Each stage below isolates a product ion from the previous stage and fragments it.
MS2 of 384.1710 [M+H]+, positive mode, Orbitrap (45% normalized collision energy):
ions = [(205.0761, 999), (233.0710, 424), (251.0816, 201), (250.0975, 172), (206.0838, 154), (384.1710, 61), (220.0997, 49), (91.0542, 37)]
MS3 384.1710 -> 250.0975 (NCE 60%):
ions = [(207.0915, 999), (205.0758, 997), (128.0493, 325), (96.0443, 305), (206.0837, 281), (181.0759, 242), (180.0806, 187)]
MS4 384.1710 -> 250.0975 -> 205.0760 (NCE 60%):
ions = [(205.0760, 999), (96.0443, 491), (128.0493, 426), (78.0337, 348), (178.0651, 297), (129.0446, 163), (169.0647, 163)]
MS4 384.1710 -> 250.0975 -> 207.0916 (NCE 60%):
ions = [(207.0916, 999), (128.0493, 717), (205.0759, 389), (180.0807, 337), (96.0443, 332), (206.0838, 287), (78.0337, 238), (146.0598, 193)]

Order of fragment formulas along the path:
C24H22N3O2+ -(C9H10O)-> C15H12N3O+ -(CH3NO)-> C14H9N2+
C24H22N3O2+ -(C9H10O)-> C15H12N3O+ -(CHNO)-> C14H11N2+
formula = C24H21N3O2
smiles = c12ccccc1nc(-c1ccccn1)cc2C(=O)NC(CO)Cc1ccccc1
